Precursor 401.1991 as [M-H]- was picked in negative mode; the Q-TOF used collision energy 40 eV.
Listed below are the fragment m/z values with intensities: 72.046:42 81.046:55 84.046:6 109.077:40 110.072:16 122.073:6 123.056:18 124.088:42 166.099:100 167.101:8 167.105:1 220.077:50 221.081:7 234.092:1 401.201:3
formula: C24H26N4O2
groups: amide, methoxy, benzene ring, indole, pyrazole
smiles: COc1ccc(-c2[nH]c3ccccc3c2CCC(=O)N(C)Cc2cnn(C)c2)cc1
